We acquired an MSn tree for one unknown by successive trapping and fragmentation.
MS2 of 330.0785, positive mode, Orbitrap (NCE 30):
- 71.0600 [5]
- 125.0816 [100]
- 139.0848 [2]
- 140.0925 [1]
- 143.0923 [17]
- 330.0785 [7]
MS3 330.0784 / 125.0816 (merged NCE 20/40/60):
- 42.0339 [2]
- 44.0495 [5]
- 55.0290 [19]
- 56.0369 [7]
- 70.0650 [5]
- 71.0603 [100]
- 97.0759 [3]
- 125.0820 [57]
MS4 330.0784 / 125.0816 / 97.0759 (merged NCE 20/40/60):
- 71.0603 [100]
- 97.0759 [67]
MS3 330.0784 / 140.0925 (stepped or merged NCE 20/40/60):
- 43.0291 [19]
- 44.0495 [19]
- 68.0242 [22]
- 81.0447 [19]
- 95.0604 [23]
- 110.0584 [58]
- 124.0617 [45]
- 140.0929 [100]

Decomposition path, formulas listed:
C12H17ClN5O2S+, minus C7H8ClNO2S gives C5H9N4+, minus N2 gives C5H9N2+
C12H17ClN5O2S+, minus C7H7ClO2S gives C5H10N5+
Which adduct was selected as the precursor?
[M+H]+
Deduce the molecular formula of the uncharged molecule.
C12H16ClN5O2S
Best-matching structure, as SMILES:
Cc1cc(S(=O)(=O)NCc2nc(N(C)C)n[nH]2)ccc1Cl
